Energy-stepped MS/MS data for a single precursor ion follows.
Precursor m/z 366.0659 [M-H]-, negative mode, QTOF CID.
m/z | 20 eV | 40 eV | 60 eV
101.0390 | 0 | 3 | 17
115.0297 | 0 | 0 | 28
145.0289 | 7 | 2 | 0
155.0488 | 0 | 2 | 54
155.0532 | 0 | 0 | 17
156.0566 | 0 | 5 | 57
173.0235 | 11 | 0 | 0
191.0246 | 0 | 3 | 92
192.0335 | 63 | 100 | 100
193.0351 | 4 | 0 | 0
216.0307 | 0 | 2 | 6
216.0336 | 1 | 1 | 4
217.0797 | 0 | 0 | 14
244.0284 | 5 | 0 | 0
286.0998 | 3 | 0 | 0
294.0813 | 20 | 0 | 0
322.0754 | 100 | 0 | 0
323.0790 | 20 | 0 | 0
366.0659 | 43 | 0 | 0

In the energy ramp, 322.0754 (C18H13ClN3O-) starts as the base peak and 192.0335 (C9H7ClN3-) ends as it.
formula	C19H14ClN3O3
smiles	c1c(Cl)ccc(NC(=O)C2Cc3ccccc3C(=O)O2)c1-n1cccn1
